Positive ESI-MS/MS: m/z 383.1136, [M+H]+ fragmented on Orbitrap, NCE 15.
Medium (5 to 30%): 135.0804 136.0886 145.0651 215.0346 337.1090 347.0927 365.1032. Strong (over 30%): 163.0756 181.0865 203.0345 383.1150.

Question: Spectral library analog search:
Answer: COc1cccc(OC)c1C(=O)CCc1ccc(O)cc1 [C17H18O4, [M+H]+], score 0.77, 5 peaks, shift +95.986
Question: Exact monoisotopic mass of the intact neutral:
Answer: 382.1053
Question: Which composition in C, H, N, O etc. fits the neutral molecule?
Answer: C21H18O7
Question: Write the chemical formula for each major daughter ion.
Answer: 365.1032 C21H17O6+; 347.0927 C21H15O5+; 337.1090 C20H17O5+; 203.0345 C11H7O4+; 181.0865 C10H13O3+; 163.0756 C10H11O2+; 145.0651 C10H9O+; 135.0804 C9H11O+
Question: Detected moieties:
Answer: lactone; benzene ring; furan; epoxide
Question: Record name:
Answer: 2',3'-Epoxyindicolactone
Question: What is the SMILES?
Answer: CC1=CC(CC2(C)OC2COc2c3occc3cc3ccc(=O)oc23)OC1=O
